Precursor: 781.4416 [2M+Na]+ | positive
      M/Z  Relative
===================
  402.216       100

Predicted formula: C23H29N3O2
MS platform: Bruker timsTOF Pro 2
Which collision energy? stepped 20/40/60 eV
CCS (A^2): 277.5
